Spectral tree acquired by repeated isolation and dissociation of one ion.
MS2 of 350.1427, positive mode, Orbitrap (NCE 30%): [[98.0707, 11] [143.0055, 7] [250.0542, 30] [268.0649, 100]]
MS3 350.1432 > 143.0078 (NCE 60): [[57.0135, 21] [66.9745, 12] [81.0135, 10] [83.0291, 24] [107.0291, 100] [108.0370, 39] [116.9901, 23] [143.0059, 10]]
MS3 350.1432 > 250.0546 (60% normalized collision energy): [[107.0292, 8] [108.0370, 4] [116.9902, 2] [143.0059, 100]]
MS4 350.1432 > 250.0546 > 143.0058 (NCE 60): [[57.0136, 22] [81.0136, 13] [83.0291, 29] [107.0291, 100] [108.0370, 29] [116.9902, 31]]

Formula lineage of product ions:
C18H22ClFN3O+ -(C6H12O)-> C12H10ClFN3+ -(C5H5N3)-> C7H5ClF+
{"adduct": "[M+H]+", "formula": "C18H21ClFN3O", "smiles": "Cc1cc(NC(=O)Cc2ccc(F)c(Cl)c2)n(C2CCCCC2)n1"}
